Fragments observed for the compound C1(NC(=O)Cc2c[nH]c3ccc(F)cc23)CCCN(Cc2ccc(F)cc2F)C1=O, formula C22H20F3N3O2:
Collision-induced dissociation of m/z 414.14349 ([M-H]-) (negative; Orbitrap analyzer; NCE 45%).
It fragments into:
strong (>30%): 148.05648 137.03527 134.04081 146.04073 41.99813
medium (5-30%): 164.05133 270.10461 174.03578 256.09430 127.03603 147.04854 254.07832 138.04314 191.06213 202.06679 98.06079
